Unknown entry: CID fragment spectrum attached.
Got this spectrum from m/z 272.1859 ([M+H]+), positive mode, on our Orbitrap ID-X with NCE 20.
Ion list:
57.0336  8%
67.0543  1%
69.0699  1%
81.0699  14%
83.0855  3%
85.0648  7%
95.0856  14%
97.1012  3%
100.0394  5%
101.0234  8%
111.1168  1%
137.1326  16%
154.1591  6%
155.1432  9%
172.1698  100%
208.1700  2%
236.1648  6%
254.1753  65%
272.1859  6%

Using [M+H]+, the arithmetic 272.1859 - 1.0073 gives 271.1786 Da for M.
Got 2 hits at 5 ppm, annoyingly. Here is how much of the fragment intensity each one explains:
C14H25NO4 +1.0 ppm, 98%
C15H21N5 -4.0 ppm, 22%
Checked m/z 172.1698 again - fits C10H22NO+ under C14H25NO4, nothing fits under C15H21N5.
C14H25NO4 explains the most fragment signal, so it is taken as the formula (+1.0 ppm, 3 rings plus double bonds).
Formulas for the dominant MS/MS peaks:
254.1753 C14H24NO3+, loss of water (H2O)
172.1698 C10H22NO+, loss of C4H4O3
137.1326 C10H17+, loss of C4H9NO4
95.0856 C7H11+, loss of C7H15NO4
81.0699 C6H9+, loss of C8H17NO4
Q: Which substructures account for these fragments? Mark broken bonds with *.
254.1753 *C(=O)CCC(=O)NC(C)C(=O)CCCCCCC
172.1698 *NC(C)C(=O)CCCCCCC
81.0699 *CCCCCC*
Predicted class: Lipids and lipid-like molecules > Fatty Acyls > Fatty amides
Solution: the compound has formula C14H25NO4 and SMILES C(CC(=O)NC(C)C(=O)CCCCCCC)C(=O)O.
Record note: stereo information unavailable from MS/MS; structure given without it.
